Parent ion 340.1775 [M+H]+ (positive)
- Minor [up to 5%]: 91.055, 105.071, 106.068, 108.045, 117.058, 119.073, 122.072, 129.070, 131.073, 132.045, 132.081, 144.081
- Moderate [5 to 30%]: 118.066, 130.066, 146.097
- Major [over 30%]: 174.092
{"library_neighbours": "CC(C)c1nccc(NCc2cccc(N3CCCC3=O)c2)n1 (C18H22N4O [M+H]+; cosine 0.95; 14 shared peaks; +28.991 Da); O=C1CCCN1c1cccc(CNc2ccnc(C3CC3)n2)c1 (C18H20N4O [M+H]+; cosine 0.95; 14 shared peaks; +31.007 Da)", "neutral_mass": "339.1695", "candidate_formulas": "C18H21N5O2 (+2.1 ppm), C17H26ClN3O2 (-3.3 ppm), C17H25NO6 (+6.0 ppm), C14H27ClFN3O3 (-6.7 ppm), C12H26ClN5O4 (+8.5 ppm); 33 CHNOPSFCl formulas within 10 ppm", "formula": "C18H21N5O2", "precursor_ion": "C18H22N5O2+", "smiles": "CNc1nc(C)cc(C(=O)NCc2cccc(N3CCCC3=O)c2)n1", "instrument": "Bruker timsTOF Pro 2", "collision_energy": "40 eV", "ccs": "180.2"}
